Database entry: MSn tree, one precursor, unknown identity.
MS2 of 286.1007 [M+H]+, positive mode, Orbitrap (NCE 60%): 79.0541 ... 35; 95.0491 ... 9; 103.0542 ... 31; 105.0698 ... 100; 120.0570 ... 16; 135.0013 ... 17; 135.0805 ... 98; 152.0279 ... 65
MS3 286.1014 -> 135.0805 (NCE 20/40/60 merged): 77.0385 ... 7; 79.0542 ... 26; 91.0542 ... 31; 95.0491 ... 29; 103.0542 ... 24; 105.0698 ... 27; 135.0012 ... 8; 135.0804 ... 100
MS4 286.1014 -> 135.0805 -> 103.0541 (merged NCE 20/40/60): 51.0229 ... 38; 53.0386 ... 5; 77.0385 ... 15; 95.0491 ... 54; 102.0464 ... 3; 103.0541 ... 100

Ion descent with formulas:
C15H16N3OS+ -(C6H5N3S)-> C9H11O+ -(CH4O)-> C8H7+
Question: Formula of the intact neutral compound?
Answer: C15H15N3OS
Question: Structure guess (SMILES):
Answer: COc1ccc(C(C)Nc2ncnc3sccc23)cc1
